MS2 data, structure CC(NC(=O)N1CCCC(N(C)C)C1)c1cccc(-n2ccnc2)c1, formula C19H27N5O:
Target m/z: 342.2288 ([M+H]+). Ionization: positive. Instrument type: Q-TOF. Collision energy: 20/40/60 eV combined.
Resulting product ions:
x 84.081 height 55 ann C5H10N+;
x 112.076 height 3 ann C6H10NO+;
x 127.087 height 5 ann C6H11N2O+;
x 127.123 height 4 ann C7H15N2+;
x 144.069 height 12 ann C9H8N2+;
x 144.082 height 4;
x 155.118 height 13 ann C8H15N2O+;
x 156.068 height 4 ann C10H8N2+;
x 171.091 height 38 ann C11H11N2+;
x 214.098 height 78 ann C12H12N3O+;
x 297.171 height 13 ann C17H21N4O+;
x 342.229 height 100 ann C19H28N5O+
Collision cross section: 178.3
